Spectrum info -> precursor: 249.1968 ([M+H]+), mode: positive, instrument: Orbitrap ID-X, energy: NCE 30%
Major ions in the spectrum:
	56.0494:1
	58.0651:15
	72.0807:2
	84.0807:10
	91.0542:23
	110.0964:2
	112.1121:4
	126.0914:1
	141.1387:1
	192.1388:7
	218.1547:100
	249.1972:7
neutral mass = 248.1889
precursor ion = C15H25N2O+
neutral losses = CH5N (methylamine) to 218.1547
diagnostic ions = 91.0542 = benzyl/tropylium, 84.0807 = tetrahydropyridinium (piperidine type)
formula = C15H24N2O
smiles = CNCCN1CCC(OCc2ccccc2)CC1
